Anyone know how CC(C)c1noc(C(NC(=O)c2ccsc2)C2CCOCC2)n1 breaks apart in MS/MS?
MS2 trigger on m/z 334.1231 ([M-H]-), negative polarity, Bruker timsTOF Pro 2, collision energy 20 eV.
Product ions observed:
High, > 30 %:
222.060 [C11H12NO2S-] 265.066 334.124 [C16H20N3O3S-]
Mid, 5–30 %:
126.002 [C5H4NOS-]
Low, ≤ 5 %:
192.050 [C10H10NOS-] 223.067 [C11H13NO2S-]
